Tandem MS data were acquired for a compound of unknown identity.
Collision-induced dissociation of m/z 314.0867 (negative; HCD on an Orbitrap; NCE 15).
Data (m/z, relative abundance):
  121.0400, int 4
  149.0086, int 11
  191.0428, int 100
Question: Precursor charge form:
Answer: [M-H]-
Question: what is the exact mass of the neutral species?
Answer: 315.0943
Question: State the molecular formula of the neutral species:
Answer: C12H12F3N5O2
Question: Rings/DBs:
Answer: 8
Question: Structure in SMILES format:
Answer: CC(C(=O)Nc1cnn(C)c1)n1nc(C(F)(F)F)ccc1=O
